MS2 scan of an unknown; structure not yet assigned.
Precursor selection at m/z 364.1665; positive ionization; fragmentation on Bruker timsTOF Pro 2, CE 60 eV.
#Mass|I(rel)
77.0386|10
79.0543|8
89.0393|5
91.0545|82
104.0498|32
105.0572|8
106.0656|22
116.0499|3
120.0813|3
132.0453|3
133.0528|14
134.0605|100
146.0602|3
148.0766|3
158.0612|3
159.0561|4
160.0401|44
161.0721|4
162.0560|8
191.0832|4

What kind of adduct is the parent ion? [M+H]+. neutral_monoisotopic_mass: 363.1583. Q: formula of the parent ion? C21H22N3O3+. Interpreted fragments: 160.0401 C9H6NO2+, 134.0605 C8H8NO+, 133.0528 C8H7NO+, 106.0656 C7H8N+, 105.0572 C7H7N+, 104.0498 C7H6N+, 91.0545 C7H7+, 77.0386 C6H5+. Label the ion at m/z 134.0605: C8H8NO+. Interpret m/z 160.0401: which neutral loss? C12H16N2O. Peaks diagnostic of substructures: 91.0545 = benzyl/tropylium; 77.0386 = phenyl. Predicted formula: C21H21N3O3. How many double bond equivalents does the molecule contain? 13. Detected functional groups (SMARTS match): amide; lactam; benzene ring; pyridine; furan. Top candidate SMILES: Cc1ccc2oc(C(=O)N(C)C3CCN(Cc4ccccc4)C3=O)cc2n1.
